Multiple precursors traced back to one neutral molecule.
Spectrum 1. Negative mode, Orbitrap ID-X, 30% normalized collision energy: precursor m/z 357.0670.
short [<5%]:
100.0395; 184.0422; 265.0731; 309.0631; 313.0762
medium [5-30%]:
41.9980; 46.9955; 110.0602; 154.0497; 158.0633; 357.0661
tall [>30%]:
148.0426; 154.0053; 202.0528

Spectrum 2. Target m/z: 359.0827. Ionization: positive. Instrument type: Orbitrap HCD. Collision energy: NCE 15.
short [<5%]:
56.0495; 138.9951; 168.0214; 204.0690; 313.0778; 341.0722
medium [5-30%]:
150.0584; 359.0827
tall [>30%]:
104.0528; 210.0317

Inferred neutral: 358.0743 from 357.0670 as [M-H]-; 358.0754 from 359.0827 as [M+H]+
- Deduce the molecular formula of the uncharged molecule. C15H19ClN2O4S
- Major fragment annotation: from the [M+H]+ precursor, 210.0317 C10H9ClNO2+; 150.0584 C5H12NO2S+; 138.9951 C7H4ClO+; 104.0528 C4H10NS+
- Proposed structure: CSCCC(NC(=O)CCNC(=O)c1ccc(Cl)cc1)C(=O)O
